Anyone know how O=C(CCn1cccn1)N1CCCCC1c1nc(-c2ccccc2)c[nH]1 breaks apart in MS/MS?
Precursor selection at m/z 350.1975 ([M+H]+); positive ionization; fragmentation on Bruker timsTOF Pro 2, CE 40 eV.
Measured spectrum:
282.1606 = 633 "C17H20N3O+"; 228.1493 = 181 "C14H18N3+"; 211.1234 = 999 "C14H15N2+"; 159.0921 = 580 "C10H11N2+"; 145.0763 = 310 "C9H9N2+"; 123.0556 = 515 "C6H7N2O+"; 84.0809 = 166 "C5H10N+"; 70.0654 = 102 "C4H8N+"
